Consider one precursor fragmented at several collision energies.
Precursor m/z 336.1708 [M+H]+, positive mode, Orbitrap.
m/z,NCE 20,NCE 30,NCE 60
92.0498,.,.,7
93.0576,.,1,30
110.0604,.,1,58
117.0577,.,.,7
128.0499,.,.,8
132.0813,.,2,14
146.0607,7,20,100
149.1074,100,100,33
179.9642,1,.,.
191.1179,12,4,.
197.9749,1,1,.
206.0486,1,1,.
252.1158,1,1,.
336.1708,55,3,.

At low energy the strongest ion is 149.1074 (C9H13N2+), but at high energy 146.0607 (C9H8NO+) outgrows it.
Q: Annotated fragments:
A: 191.1179 C11H15N2O+, 149.1074 C9H13N2+, 146.0607 C9H8NO+, 132.0813 C9H10N+, 110.0604 C6H8NO+, 93.0576 C6H7N+
Q: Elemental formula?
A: C20H21N3O2
Q: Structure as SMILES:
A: O=C1CC(CC(=O)N(Cc2ccccn2)C2CC2)c2ccccc2N1
